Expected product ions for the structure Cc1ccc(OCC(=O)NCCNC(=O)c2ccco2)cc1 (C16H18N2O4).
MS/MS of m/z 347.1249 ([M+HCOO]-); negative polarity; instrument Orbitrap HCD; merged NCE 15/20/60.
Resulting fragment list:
abundant: m/z 44.9977 / 301.1198
less abundant: m/z 41.9980 / 106.0655 / 107.0495 / 111.0086 / 233.0933 / 243.1141
low abundance: m/z 67.0182 / 100.0038 / 125.0243 / 164.0715
